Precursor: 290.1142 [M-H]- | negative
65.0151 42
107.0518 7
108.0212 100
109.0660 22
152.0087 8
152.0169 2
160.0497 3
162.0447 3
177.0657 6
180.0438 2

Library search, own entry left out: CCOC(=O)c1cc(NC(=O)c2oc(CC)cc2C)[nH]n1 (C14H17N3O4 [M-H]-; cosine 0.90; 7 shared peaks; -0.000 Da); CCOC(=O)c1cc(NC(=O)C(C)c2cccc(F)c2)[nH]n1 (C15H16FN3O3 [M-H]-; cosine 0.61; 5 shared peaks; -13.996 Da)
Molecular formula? C14H17N3O4
Propose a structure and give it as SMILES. c1(C(=O)Nc2cc(C(=O)OCC)n[nH]2)cc(C)c(CC)o1
Which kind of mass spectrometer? Bruker timsTOF Pro 2
Energy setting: 60 eV
Collision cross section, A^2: 179.7
